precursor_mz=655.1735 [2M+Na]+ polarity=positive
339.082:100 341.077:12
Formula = C13H20N2O3S2
Instrument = Bruker timsTOF Pro 2
Collision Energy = 20/40/60 eV combined
Ccs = 248.2
